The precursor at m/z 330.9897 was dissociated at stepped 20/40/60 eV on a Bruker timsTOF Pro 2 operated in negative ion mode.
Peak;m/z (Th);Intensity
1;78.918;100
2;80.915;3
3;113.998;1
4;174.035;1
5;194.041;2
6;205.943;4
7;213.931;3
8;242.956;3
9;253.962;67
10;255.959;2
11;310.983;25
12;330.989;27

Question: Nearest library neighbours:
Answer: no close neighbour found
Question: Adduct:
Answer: [M-H]-
Question: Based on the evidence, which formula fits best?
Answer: C12H11BrF2N2O2
Question: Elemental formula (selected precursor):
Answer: C12H10BrF2N2O2-
Question: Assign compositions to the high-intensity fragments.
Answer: 310.983 C12H9BrFN2O2-, 253.962 C10H6BrFNO-, 205.943 C6H3BrF2N-, 78.918 Br-
Question: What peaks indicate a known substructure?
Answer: 78.918 = bromide
Question: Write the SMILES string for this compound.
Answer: c1(F)cc(F)c(NC(=O)C2(C(=O)NC)CC2)cc1Br
Question: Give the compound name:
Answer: N1-(5-bromo-2,4-difluorophenyl)-N'1-methylcyclopropane-1,1-dicarboxamide
